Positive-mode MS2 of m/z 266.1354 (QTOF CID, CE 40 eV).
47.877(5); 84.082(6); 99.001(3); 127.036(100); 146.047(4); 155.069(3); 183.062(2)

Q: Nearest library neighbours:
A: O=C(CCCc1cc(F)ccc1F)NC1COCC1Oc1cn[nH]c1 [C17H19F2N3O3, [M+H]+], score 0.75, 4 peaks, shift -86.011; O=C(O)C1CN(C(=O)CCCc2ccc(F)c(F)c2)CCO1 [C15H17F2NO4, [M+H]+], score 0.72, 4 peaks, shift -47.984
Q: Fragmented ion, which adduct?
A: [M+H-CH3OH]+
Q: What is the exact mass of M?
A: 297.1540
Q: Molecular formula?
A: C16H21F2NO2
Q: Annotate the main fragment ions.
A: 127.036 C7H5F2+, 84.082 C5H10N+
Q: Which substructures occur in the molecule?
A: amide, methoxy, benzene ring, aryl fluoride
Q: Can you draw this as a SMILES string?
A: COCC1CCC1NC(=O)CCCc1cc(F)ccc1F
Q: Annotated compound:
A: 4-(2,5-difluorophenyl)-N-[(1R,2S)-2-(methoxymethyl)cyclobutyl]butanamide
